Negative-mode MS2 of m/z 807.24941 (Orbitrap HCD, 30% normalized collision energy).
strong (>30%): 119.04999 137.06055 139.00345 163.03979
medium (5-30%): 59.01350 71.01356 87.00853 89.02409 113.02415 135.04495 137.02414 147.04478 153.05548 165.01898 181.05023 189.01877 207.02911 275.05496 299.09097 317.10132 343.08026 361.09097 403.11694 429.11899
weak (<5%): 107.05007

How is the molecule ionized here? [M-H]-
What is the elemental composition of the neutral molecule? C41H44O17
Exercise: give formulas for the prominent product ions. 343.08026 C18H15O7-; 299.09097 C17H15O5-; 275.05496 C14H11O6-; 181.05023 C9H9O4-; 163.03979 C9H7O3-; 139.00345 C6H3O4-; 137.06055 C8H9O2-; 119.04999 C8H7O-
Which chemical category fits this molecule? Lipids and lipid-like molecules > Prenol lipids > Terpene glycosides
SMILES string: O=C(C=Cc1ccccc1)OCC=C1C(OC2OC(CO)C(O)C(O)C2O)OC=C(C(=O)OCCc2ccc(O)c(O)c2)C1CC(=O)OCCc1ccc(O)c(O)c1
